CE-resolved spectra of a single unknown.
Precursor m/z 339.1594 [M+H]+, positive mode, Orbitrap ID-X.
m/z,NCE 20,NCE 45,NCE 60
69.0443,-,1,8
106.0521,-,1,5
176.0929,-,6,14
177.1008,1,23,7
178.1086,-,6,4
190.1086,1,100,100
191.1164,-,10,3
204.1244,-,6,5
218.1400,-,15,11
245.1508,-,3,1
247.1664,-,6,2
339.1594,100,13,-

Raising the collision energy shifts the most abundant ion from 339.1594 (C14H23N6O2S+) to 190.1086 (C9H12N5+).
- Which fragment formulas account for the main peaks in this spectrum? 218.1400 C11H16N5+, 191.1164 C9H13N5+, 190.1086 C9H12N5+, 177.1008 C8H11N5+, 176.0929 C8H10N5+
- Which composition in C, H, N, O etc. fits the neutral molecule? C14H22N6O2S
- Best-matching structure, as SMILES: CCS(=O)(=O)N1CCN(c2nnc(-c3cccn3C)n2C)CC1
